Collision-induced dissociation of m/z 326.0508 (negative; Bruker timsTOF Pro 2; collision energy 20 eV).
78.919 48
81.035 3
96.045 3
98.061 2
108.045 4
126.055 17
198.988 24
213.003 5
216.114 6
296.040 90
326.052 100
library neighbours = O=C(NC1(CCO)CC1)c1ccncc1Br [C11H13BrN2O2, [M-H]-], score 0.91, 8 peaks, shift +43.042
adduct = [M-H]-
formula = C13H18BrN3O2
precursor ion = C13H17BrN3O2-
fragments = 296.040 C12H15BrN3O-, 216.114 C12H14N3O-, 198.988 C7H8BrN2-, 126.055 C6H8NO2-, 108.045 C6H6NO-, 96.045 C5H6NO-, 81.035 C5H5O-, 78.919 Br-
neutral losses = CH2O (formaldehyde) to 296.040
name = 5-bromo-N-[1-(2-hydroxyethyl)cyclopropyl]-2-(propan-2-yl)pyrimidine-4-carboxamide
smiles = CC(C)c1ncc(Br)c(C(=O)NC2(CCO)CC2)n1
